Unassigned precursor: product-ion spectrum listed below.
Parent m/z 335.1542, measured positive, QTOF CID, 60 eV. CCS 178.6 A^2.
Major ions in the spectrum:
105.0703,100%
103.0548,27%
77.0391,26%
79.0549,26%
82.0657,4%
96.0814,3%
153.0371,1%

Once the [M+H]+ adduct is accounted for, M = 335.1542 - 1.0073 = 334.1469 Da.
formula_candidates=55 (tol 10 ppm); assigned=C16H22N4O2S; error=+1.7 ppm; rdbe=8
Assign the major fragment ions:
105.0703 C8H9+, loss of C8H14N4O2S
103.0548 C8H7+, loss of C8H16N4O2S
96.0814 C6H10N+, loss of C10H13N3O2S
82.0657 C5H8N+, loss of C11H15N3O2S
79.0549 C6H7+, loss of C10H16N4O2S
77.0391 C6H5+, loss of C10H18N4O2S; phenyl
Fragment-to-structure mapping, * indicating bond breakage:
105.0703 *c1ccc(C)c(C)c1
103.0548 *c1ccc(C)c(C)c1
96.0814 *CC1CCCN(*)C1
82.0657 *C1CCCN(*)C1
This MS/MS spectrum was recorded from Cc1ccc(S(=O)(=O)N2CCCC(Cn3cncn3)C2)cc1C, which has the formula C16H22N4O2S.
